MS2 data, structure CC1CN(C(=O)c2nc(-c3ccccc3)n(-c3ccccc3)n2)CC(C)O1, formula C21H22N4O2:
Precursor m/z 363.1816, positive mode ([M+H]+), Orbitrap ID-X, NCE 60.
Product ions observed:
> 117.044 [999]
> 266.093 [513] <C15H12N3O2+>
> 95.049 [430] <C6H7O+>
> 89.038 [253]
> 98.096 [146] <C6H12N+>
> 105.044 [139]
> 129.044 [101] <C8H5N2+>
> 166.005 [89]
> 77.038 [85] <C6H5+>
> 65.038 [83] <C5H5+>
> 145.039 [77]
> 90.033 [72]
